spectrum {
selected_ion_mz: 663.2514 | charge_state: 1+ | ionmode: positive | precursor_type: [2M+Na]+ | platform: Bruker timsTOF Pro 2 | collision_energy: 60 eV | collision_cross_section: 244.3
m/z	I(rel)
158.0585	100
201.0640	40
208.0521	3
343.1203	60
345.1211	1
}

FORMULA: C15H20N4O2S
SMILES: C(=O)(NCc1c(C)cc(C)[nH]c1=O)N(C)Cc1cnc(C)s1
